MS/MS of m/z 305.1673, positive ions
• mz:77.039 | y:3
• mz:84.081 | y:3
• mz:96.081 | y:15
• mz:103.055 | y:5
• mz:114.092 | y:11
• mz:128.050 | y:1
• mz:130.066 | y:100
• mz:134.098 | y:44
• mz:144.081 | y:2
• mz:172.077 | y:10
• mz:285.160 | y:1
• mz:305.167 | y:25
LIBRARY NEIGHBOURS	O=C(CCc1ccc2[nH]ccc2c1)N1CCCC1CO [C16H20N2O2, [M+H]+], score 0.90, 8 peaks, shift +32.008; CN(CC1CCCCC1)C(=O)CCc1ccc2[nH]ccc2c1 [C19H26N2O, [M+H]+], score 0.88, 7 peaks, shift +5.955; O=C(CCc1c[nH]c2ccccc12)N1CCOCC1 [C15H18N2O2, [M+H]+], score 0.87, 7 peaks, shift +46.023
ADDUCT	[M+H]+
NEUTRAL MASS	304.1587
CANDIDATE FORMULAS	C12H24F4N2S (+1.3 ppm), C11H23F3N2O4 (-3.2 ppm), C9H23ClF2N6O (+3.4 ppm), C8H23F2N6O2P (+4.0 ppm), C17H21FN2O2 (+4.3 ppm); 26 CHNOPSFCl formulas within 10 ppm
FORMULA	C17H21FN2O2
FRAGMENTS	134.098 C6H13FNO+, 130.066 C9H8N+, 96.081 C6H10N+
SMILES	C(O)C1(F)CCCN(C(=O)CCc2ccc3[nH]ccc3c2)C1
INSTRUMENT	Bruker timsTOF Pro 2
COLLISION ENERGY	20/40/60 eV combined
